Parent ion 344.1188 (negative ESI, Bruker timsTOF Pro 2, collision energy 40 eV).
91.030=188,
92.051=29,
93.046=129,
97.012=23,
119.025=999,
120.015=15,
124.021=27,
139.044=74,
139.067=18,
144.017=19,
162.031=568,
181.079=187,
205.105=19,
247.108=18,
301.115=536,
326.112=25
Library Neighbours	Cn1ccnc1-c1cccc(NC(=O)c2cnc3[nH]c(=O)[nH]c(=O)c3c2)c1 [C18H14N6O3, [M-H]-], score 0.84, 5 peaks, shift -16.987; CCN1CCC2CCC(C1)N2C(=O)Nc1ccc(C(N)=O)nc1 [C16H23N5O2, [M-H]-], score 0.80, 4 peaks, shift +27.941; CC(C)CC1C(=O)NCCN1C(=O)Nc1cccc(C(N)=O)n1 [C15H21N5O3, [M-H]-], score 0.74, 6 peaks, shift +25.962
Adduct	[M-H]-
Candidate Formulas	C16H19N5O2S (+0.4 ppm), C24H15N3 (-1.5 ppm), C13H25F2NO3S2 (+4.9 ppm), C23H20ClN (-6.8 ppm), C9H19F3N7O2P (-8.5 ppm); 63 CHNOPSFCl formulas within 10 ppm
Formula	C16H19N5O2S
Fragments	301.115 C15H17N4OS-, 162.031 C7H4N3O2-, 119.025 C6H3N2O-, 93.046 C5H5N2-, 91.030 C5H3N2-
Smiles	NC(=O)c1cccc(NC(=O)N2CCN(Cc3ccsc3)CC2)n1
